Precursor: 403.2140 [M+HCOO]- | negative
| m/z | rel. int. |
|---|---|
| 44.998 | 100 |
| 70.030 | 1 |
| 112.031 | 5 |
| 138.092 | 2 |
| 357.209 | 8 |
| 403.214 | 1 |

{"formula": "C20H27FN4O", "fragments": "357.209 C20H26FN4O-; 112.031 C4H3FN3-", "smiles": "O=C(NC12CCCC1N(c1cc(F)ncn1)CCC2)C1CC2CCCC21", "instrument": "Orbitrap ID-X", "collision_energy": "NCE 15/20/60 merged"}
